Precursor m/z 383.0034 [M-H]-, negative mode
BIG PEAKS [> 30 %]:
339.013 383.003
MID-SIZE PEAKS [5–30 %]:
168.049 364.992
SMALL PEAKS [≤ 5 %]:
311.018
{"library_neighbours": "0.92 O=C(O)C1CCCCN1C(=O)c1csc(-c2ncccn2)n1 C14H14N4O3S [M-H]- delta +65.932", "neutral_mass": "384.0102", "candidate_formulas": "C16H14Cl2N2O3S (+1.2 ppm), C14H12N2O7S2 (+5.4 ppm), C12H9F5N4OS2 (-8.1 ppm); 219 CHNOPSFCl formulas within 10 ppm", "formula": "C16H14Cl2N2O3S", "smiles": "O=C(O)C1CCCCN1C(=O)c1csc(-c2ccc(Cl)c(Cl)c2)n1", "instrument": "Bruker timsTOF Pro 2", "collision_energy": "20 eV", "ccs": "193.7"}
